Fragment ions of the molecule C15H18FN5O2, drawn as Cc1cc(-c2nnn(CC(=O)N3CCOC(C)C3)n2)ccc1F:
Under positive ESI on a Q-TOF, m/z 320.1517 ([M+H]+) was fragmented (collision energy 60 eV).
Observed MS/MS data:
m/z 136.0561 5, 114.0918 100, 111.0561 3, 109.0442 3, 100.0756 12, 99.0681 23, 96.0808 29, 86.0960 9, 86.0598 5, 84.0803 40, 84.0447 3, 82.0644 7, 81.0570 5, 80.0490 6, 72.0803 17, 70.0647 27, 70.0283 4.
Ion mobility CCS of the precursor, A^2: 181.4
